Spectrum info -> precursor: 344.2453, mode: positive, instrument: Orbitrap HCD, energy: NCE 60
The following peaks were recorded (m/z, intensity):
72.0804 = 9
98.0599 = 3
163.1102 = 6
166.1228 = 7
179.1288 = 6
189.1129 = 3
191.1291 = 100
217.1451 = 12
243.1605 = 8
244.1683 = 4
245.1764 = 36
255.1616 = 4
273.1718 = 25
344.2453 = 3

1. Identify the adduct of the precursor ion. [M+H]+
2. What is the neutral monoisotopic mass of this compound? 343.2372
3. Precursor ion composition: C19H30N5O+
4. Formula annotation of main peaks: 273.1718 C15H21N4O+, 245.1764 C14H21N4+, 217.1451 C12H17N4+, 191.1291 C10H15N4+, 72.0804 C4H10N+
5. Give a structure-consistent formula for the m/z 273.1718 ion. C15H21N4O+
6. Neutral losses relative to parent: C4H9N (pyrrolidine) to 273.1718
7. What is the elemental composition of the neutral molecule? C19H29N5O
8. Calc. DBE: 8
9. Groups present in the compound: amide, aniline nitrogen, piperidine, pyrrolidine, pyrimidine
10. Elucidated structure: O=C(C1CCN(c2cc(N3CCCCC3)ncn2)CC1)N1CCCC1
